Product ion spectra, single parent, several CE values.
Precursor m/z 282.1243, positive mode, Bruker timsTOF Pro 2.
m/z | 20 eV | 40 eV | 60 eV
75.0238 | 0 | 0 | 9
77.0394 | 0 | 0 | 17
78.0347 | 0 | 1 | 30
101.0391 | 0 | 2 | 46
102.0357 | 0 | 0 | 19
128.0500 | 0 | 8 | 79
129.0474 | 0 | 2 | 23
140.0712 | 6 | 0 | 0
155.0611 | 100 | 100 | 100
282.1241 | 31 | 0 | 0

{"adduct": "[M+H]+", "formula": "C16H15N3O2", "smiles": "CC1(C)CC(=O)N(Cc2cn3ccccc3c2C#N)C1=O", "name": "2-[(3,3-dimethyl-2,5-dioxopyrrolidin-1-yl)methyl]indolizine-1-carbonitrile"}
